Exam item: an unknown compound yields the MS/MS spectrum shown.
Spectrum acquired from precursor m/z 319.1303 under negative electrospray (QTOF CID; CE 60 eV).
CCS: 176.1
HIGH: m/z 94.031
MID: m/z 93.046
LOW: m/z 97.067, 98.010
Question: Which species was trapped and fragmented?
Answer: [M-H]-
Question: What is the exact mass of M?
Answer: 320.1372
Question: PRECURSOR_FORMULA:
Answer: C16H19N2O5-
Question: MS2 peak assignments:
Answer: 94.031 C5H4NO-
Question: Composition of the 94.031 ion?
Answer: C5H4NO-
Question: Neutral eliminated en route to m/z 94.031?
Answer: C11H15NO4
Question: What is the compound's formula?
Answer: C16H20N2O5
Question: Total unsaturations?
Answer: 8
Question: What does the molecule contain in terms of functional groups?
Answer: carboxylic acid, amide, pyridine, pyrrolidine
Question: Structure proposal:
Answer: CC(Oc1cccnc1)C(=O)N1CC2COCCC2(C(=O)O)C1
